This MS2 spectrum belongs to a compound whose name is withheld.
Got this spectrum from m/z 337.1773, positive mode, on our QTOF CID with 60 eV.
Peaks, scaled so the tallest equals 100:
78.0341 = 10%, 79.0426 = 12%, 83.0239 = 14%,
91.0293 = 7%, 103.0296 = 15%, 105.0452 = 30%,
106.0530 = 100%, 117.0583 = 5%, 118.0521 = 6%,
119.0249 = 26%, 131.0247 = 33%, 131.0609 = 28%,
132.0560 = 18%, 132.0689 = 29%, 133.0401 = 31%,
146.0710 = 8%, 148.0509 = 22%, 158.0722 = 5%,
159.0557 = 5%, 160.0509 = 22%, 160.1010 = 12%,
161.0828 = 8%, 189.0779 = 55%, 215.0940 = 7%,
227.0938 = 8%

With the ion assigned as [M+H]+, the free molecule has mass 337.1773 - 1.0073 = 336.1700.
41 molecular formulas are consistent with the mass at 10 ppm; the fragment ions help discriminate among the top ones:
C18H20N6O +0.5 ppm, 97%
C15H21FN6O2 -2.9 ppm, 96%
C16H25N4O2P -4.4 ppm, 96%
C17H25ClN4O -5.0 ppm, 94%
C15H24N6OS -9.5 ppm, 96%
Result: C18H20N6O (+0.5 ppm, RDBE 12). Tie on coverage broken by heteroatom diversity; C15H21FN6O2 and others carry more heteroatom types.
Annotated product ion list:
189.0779 C9H9N4O+, loss of C9H12N2
160.0509 C8H6N3O+, loss of C10H15N3
148.0509 C7H6N3O+, loss of C11H15N3
132.0689 C8H8N2+, loss of C10H13N4O
132.0560 C7H6N3+, loss of C11H15N3O
131.0609 C8H7N2+, loss of C10H14N4O
131.0247 C7H3N2O+, loss of C11H18N4
106.0530 C6H6N2+, loss of C12H15N4O
105.0452 C6H5N2+, loss of C12H16N4O
Substructure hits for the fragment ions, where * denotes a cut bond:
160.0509 *c1ncccc1-c1nc(C)no1
148.0509 *c1noc(-c2cccnc2*)n1
106.0530 *C(*)Nc1cccnc1
105.0452 *C(*)Nc1cccnc1
Conclusion: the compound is c1cncc(NC2CCN(c3ncccc3-c3nc(C)no3)CC2)c1, formula C18H20N6O.
